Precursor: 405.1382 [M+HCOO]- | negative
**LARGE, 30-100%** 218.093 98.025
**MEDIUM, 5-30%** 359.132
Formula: C18H18F2N4O2
Smiles: O=C(NC1CCc2[nH]ncc2C1)C1CC(=O)N(c2ccc(F)cc2F)C1
Instrument: Bruker timsTOF Pro 2
Collision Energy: stepped 20/40/60 eV
Ccs: 196.2
